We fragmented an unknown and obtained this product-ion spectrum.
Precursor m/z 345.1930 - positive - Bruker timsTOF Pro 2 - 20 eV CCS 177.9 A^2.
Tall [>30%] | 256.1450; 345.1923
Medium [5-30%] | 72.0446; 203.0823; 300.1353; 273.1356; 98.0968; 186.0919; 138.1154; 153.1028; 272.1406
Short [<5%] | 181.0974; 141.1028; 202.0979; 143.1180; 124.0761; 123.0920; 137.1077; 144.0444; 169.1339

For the [M+H]+ case the neutral comes to 345.1930 - 1.0073 = 344.1857 Da.
Exam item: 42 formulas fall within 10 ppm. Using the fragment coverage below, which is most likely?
C10H26ClFN8O2 +1.7 ppm, 89%
C9H26FN8O3P +2.2 ppm, 91%
C18H24N4O3 +2.6 ppm, 100%
C13H25ClN8O +5.1 ppm, 93%
C12H25N8O2P +5.6 ppm, 88%
Result: C18H24N4O3 explains the most MS/MS signal at +2.6 ppm, RDBE 9.
Fragment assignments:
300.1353 C16H18N3O3+, loss of dimethylamine or ethylamine (C2H7N)
273.1356 C14H17N4O2+, loss of C4H8O
256.1450 C15H18N3O+, loss of C3H7NO2
203.0823 C11H11N2O2+, loss of C7H14N2O
186.0919 C12H12NO+, loss of C6H13N3O2
153.1028 C8H13N2O+, loss of C10H12N2O2
138.1154 C8H14N2+, loss of C10H11N2O3
98.0968 C6H12N+, loss of C12H13N3O3
72.0446 C3H6NO+, loss of C15H19N3O2
Each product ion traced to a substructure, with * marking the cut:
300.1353 *C(=O)N1CCN(C(=O)COc2ccc(C#N)cc2)C(C)(C)C1
203.0823 *CCN(*)C(=O)COc1ccc(C#N)cc1
153.1028 *CC(=O)N1CCN(*)CC1(C)C
72.0446 *C(=O)N(C)C
Conclusion: 4-[2-(4-cyanophenoxy)acetyl]-N,N,3,3-tetramethylpiperazine-1-carboxamide, C18H24N4O3, CN(C)C(=O)N1CCN(C(=O)COc2ccc(C#N)cc2)C(C)(C)C1.
